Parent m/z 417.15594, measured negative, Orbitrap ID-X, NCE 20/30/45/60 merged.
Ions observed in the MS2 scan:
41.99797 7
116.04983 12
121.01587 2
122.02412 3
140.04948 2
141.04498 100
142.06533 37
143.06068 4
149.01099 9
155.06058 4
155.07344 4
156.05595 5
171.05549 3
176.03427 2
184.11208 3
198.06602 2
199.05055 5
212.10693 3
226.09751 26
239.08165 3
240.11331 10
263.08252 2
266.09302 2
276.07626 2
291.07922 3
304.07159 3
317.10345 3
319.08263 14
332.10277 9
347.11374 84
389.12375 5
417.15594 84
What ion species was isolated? [M-H]-. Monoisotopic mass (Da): 418.1641. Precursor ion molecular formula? C23H21N4O4-. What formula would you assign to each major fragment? 347.11374 C19H15N4O3-; 319.08263 C17H11N4O3-; 240.11331 C14H14N3O-; 226.09751 C13H12N3O-; 142.06533 C10H8N-; 141.04498 C9H5N2-; 116.04983 C8H6N-; 41.99797 CNO-. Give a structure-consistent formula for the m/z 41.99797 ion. CNO-. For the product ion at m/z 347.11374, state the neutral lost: C4H6O. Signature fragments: 41.99797 = cyanate. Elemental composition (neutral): C23H22N4O4. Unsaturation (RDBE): 15. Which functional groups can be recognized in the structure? amide; benzene ring; indole. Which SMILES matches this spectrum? CCCc1nnc(-c2cc3ccccc3n2CC(=O)Nc2ccc3c(c2)OCCO3)o1.
